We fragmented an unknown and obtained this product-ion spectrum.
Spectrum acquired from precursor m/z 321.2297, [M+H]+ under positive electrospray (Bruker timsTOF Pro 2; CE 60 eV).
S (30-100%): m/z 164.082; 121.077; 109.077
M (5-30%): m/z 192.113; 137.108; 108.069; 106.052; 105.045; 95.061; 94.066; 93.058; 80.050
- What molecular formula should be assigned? C17H28N4O2
- Best-matching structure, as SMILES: C1(C)CN(C(=O)NCc2c(C3CCC3)cnn2C)CC1(C)CO
